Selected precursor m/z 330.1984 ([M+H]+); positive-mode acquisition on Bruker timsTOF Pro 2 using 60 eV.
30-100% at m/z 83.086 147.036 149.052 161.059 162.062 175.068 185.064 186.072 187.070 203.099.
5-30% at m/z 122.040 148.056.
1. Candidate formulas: C19H24FN3O (+2.4 ppm), C17H29FNO2P (-2.6 ppm), C9H25F2N9S (-3.2 ppm), C12H21F2N9 (+7.1 ppm), C13H29ClFN3O3 (+9.0 ppm); 25 CHNOPSFCl formulas within 10 ppm
2. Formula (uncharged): C19H24FN3O
3. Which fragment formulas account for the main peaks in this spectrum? 203.099 C12H12FN2+; 186.072 C12H9FN+; 185.064 C12H8FN+; 175.068 C10H8FN2+; 149.052 C8H6FN2+; 147.036 C8H4FN2+; 122.040 C7H5FN+; 83.086 C6H11+
4. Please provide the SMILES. N#Cc1cc(F)ccc1N1CCC(NC(=O)CC2CCCC2)CC1
